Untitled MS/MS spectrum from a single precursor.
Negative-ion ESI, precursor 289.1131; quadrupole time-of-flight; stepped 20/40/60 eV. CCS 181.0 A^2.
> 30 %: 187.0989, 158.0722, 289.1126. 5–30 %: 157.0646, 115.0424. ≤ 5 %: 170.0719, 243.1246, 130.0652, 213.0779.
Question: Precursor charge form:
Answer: [M-H]-
Question: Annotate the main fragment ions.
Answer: 187.0989 C10H11N4-, 170.0719 C10H8N3-, 158.0722 C9H8N3-
Question: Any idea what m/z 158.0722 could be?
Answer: C9H8N3-
Question: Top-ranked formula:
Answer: C14H18N4OS
Question: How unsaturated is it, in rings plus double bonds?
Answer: 8
Question: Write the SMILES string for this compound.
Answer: CSC(C)C(=O)NCCc1nc(-c2ccccc2)n[nH]1
